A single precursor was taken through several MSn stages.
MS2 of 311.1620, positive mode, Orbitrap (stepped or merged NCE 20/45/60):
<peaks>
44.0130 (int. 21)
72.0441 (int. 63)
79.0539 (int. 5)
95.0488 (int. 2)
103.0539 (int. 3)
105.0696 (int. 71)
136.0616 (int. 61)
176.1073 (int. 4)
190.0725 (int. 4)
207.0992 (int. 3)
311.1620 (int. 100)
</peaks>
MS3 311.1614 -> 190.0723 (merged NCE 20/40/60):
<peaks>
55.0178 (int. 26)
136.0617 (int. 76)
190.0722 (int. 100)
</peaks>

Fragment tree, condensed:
C16H19N6O+ -(C8H11N)-> C8H8N5O+
- So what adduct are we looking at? [M+H]+
- Write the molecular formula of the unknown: C16H18N6O
- Inferred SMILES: CC(NC(=O)CCn1cnc2c(N)ncnc21)c1ccccc1
